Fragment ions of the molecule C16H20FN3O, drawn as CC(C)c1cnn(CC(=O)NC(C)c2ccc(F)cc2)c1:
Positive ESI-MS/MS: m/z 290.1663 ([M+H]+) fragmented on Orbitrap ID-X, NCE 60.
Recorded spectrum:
```text
picco 77.038 int. 0.030 = C6H5+
picco 81.044 int. 0.040 = C4H5N2+
picco 95.049 int. 0.093
picco 103.054 int. 1.000 = C8H7+
picco 121.064 int. 0.036
picco 123.060 int. 0.625 = C8H8F+
picco 123.091 int. 0.221 = C7H11N2+
```
